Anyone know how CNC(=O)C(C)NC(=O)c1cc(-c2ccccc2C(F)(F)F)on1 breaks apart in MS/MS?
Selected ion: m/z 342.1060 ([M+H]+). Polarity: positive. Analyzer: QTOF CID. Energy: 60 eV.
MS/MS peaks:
MINOR (0-5%): 144.0252	154.0235	157.0266	176.0308 [C10H4F2N+]
INTERMEDIATE (5-30%): 126.0280	134.0406	164.0317	182.0348	184.0377 [C9H5F3N+]
DOMINANT (30-100%): 145.0267 [C7H4F3+]	173.0217	240.0278 [C11H5F3NO2+]
CCS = 177.2
